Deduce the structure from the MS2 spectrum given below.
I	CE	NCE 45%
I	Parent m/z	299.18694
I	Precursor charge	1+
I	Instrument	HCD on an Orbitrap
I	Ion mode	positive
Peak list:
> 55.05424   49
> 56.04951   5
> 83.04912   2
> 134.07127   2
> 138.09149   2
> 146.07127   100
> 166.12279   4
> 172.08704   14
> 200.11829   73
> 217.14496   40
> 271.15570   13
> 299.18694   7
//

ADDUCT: [M+H]+
NEUTRAL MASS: 298.1794
PRECURSOR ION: C17H23N4O+
FRAGMENTS: 271.15570 C15H19N4O+; 217.14496 C12H17N4+; 200.11829 C12H14N3+; 172.08704 C10H10N3+; 166.12279 C10H16NO+; 146.07127 C8H8N3+; 56.04951 C3H6N+; 55.05424 C4H7+
NEUTRAL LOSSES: C2H4 (ethylene) to 271.15570
FORMULA: C17H22N4O
RDBE: 9
GROUPS: amide, aniline nitrogen, benzene ring, piperidine, imidazole
SMILES: O=C(NC1CCN(c2nc3ccccc3[nH]2)CC1)C1CCC1
